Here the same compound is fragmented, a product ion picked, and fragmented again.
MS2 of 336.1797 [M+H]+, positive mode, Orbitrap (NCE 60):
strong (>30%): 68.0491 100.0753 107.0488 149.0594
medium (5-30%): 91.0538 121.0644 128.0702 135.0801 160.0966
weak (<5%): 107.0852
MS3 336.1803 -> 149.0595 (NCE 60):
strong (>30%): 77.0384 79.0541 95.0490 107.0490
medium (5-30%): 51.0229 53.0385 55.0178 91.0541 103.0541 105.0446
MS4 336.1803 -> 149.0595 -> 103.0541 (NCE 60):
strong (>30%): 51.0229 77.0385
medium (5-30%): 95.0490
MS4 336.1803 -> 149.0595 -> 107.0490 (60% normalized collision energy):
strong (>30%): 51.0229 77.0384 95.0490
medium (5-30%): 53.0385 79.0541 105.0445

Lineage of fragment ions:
C18H26NO5+ -(C9H17NO3)-> C9H9O2+ -(CH2O2)-> C8H7+
C18H26NO5+ -(C9H17NO3)-> C9H9O2+ -(C2H2O)-> C7H7O+
{"formula": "C18H25NO5", "smiles": "CCOc1ccccc1CCC(=O)N1CC(OC)CC1C(=O)OC"}
